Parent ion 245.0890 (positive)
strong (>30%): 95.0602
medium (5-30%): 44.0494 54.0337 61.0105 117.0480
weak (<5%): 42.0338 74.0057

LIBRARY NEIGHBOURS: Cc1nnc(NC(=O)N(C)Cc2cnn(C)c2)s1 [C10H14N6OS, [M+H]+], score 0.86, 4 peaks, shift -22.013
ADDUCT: [M+H]+
FORMULA: C9H16N4S2
CLASS: Azoles / Imidazoles
GROUPS: thiol, thioether, imidazole
NAME: Metiamide
SMILES: CN=C(S)NCCSCc1nc[nH]c1C
INSTRUMENT: Orbitrap ID-X
COLLISION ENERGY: NCE 60
